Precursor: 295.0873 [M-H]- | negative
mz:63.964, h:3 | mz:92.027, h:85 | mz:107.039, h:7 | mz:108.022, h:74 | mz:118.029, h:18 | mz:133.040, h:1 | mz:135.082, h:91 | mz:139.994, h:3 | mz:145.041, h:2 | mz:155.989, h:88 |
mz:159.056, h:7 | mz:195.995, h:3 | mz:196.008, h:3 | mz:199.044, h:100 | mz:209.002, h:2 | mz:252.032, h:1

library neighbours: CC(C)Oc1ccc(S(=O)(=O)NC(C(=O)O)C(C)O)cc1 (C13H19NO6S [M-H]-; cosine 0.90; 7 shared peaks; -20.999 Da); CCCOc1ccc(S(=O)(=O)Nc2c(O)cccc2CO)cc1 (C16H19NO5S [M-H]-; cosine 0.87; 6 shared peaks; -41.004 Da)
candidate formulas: C13H22Cl2O3 (-0.1 ppm), C12H16N4O3S (+0.9 ppm), C10H18F2N4S2 (+1.6 ppm), C17H13FN2O2 (-5.2 ppm), C11H20O7S (+5.4 ppm); 41 CHNOPSFCl formulas within 10 ppm
formula: C12H16N4O3S
fragments: 199.044 C9H11O3S-; 196.008 C8H6NO3S-; 135.082 C9H11O-
rdbe: 7
smiles: Cc1nn[nH]c1NS(=O)(=O)c1ccc(OC(C)C)cc1
instrument: Bruker timsTOF Pro 2
collision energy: 40 eV
ccs: 171.2
